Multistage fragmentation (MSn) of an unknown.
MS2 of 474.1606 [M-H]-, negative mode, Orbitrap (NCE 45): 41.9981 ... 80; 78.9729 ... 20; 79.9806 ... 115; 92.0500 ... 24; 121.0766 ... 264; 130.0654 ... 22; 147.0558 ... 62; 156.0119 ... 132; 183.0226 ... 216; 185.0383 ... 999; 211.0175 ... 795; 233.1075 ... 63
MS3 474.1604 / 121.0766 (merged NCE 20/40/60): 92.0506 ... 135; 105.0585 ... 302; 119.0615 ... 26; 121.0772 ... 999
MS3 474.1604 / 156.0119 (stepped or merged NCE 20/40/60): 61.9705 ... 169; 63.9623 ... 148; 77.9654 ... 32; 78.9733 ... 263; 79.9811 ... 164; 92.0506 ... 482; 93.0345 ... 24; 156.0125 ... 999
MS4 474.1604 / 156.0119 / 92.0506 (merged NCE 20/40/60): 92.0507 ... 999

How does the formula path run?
C25H24N5O3S-, minus C18H15N3O3S gives C7H9N2-
C25H24N5O3S-, minus C19H18N4O gives C6H6NO2S-
Question: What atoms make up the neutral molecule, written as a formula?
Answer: C25H25N5O3S
Question: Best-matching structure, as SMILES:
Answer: c1(-c2ccccc2)nn(Cc2ccccc2)cc1CNC(=O)NCc1cccc(S(N)(=O)=O)c1
